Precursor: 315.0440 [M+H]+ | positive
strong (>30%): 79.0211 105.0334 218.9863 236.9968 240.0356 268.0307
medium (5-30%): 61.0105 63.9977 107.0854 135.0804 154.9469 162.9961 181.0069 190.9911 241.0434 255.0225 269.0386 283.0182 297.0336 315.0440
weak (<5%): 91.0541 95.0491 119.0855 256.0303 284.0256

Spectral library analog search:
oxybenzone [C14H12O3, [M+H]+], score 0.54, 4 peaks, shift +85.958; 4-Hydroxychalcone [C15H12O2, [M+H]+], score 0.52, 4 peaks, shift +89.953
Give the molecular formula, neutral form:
C15H10N2O4S
Precursor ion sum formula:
C15H11N2O4S+
Top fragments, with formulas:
268.0307 C14H8N2O2S+, 236.9968 C9H5N2O4S+, 218.9863 C9H3N2O3S+
Structural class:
Organic oxygen compounds > Organooxygen compounds > Carbonyl compounds
Connectivity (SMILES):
Nc1c(C(=O)c2ccccc2)sc2[nH]c(=O)c(C(=O)O)cc12
Which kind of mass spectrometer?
Orbitrap ID-X
CE:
NCE 45
